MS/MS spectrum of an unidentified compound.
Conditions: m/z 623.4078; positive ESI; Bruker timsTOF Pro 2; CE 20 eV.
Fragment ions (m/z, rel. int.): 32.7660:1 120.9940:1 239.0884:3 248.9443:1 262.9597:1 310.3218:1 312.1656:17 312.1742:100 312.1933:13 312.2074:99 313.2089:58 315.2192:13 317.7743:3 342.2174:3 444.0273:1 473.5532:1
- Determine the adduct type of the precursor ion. [2M+H]+
- What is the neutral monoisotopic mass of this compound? 311.1998
- Report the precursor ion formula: C38H51N6O2+
- Give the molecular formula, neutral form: C19H25N3O
- Double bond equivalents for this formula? 9
- Groups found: amide; benzene ring; pyrazole
- SMILES: CC(C)Cc1ccccc1CNC(=O)c1cc(C2CC2)n(C)n1
- Title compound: 5-cyclopropyl-1-methyl-N-{[2-(2-methylpropyl)phenyl]methyl}-1H-pyrazole-3-carboxamide
